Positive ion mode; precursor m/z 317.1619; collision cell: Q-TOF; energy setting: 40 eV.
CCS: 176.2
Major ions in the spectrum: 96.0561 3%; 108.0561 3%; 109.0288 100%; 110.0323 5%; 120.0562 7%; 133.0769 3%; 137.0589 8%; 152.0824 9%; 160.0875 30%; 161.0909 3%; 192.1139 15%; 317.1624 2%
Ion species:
[M+H]+
Determine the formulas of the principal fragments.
192.1139 C10H14N3O+; 160.0875 C9H10N3+; 152.0824 C7H10N3O+; 137.0589 C8H9O2+; 133.0769 C8H9N2+; 120.0562 C6H6N3+; 109.0288 C6H5O2+; 96.0561 C4H6N3+
Identify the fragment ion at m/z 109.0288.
C6H5O2+
Loss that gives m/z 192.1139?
C6H7NO2
Formula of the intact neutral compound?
C16H20N4O3
Which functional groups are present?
amide, methoxy, aniline nitrogen, pyrrolidine, furan, pyrimidine
Structure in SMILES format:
COC1CC(CNC(=O)c2ccoc2C)N(c2ccncn2)C1
